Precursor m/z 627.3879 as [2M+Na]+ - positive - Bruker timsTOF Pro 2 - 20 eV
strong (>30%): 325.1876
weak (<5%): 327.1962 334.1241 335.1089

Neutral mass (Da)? 302.1994
Provide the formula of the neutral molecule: C18H26N2O2
PRECURSOR_FORMULA: C36H52N4NaO4+
